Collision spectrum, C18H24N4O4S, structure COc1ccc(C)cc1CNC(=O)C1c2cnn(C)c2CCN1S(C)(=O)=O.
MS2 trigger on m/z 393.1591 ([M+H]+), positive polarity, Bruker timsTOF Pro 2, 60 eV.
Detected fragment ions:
>30%: m/z 105.0701; 136.0875
5-30%: m/z 79.0543; 109.0763; 77.0386; 135.0785; 103.0543; 134.0716; 214.0650
<5%: m/z 107.0858; 121.0714; 108.0685
Ion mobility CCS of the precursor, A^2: 187.6
